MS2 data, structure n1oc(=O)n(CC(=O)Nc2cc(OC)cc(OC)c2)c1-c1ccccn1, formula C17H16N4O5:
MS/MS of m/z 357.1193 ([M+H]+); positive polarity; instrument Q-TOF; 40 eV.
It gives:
m/z  RA  annotation
78.034  100  C5H4N+
105.045  52
132.056  41  C7H6N3+
154.087  8  C8H12NO2+
176.046  22  C8H6N3O2+
204.041  3  C9H6N3O3+
CCS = 188.1
